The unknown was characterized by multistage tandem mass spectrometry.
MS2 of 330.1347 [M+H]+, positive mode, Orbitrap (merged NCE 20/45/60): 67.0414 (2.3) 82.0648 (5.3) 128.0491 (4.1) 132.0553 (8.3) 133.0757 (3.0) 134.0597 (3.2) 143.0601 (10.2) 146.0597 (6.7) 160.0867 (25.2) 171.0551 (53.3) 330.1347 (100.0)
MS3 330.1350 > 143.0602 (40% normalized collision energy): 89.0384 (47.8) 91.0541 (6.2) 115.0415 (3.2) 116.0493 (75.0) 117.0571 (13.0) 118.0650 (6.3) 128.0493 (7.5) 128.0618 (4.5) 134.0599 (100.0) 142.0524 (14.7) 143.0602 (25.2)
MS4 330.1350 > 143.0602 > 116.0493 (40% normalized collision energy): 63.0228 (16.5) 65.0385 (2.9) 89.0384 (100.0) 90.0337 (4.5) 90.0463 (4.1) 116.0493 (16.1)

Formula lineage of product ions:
C19H16N5O+ -(C10H9N3O)-> C9H7N2+ -(CHN)-> C8H6N+
FORMULA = C19H15N5O
NAME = 2-cyclopropyl-N-(quinolin-5-yl)imidazo[1,2-b]pyridazine-6-carboxamide
SMILES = c1cc(C(=O)Nc2cccc3ncccc23)nn2cc(C3CC3)nc12
